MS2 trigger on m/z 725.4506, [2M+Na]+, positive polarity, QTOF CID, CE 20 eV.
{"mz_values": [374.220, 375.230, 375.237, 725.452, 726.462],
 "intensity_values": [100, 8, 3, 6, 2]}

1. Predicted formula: C22H29N3O
